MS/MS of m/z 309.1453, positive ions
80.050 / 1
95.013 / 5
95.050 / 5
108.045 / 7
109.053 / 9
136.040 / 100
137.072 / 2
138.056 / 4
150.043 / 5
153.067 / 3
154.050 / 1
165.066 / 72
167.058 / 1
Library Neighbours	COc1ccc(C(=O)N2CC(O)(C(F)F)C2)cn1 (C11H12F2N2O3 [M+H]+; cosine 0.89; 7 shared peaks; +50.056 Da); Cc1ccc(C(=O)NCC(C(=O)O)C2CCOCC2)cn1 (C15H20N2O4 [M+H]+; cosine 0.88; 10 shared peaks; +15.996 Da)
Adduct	[M+H]+
Formula	C15H20N2O5
Smiles	Cn1cc(C(=O)NCC(C(=O)O)C2CCOCC2)ccc1=O
Instrument	Bruker timsTOF Pro 2
Collision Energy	40 eV
Ccs	180.3
